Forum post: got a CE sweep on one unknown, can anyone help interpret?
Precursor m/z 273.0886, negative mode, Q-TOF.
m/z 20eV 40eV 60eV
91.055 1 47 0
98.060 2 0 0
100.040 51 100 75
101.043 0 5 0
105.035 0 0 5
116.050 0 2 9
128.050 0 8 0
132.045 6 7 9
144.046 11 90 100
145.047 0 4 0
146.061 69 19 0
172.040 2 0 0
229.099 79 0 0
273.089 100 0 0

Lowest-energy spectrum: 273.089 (C14H13N2O4-) on top. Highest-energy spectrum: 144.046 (C9H6NO-) on top.
Question: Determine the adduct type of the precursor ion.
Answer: [M-H]-
Question: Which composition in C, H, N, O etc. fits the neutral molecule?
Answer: C14H14N2O4
Question: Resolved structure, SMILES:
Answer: O=C(CN1Cc2ccccc2C1=O)NC1(C(=O)O)CC1
Question: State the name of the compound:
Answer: 1-[2-(1-oxo-2,3-dihydro-1H-isoindol-2-yl)acetamido]cyclopropane-1-carboxylic acid
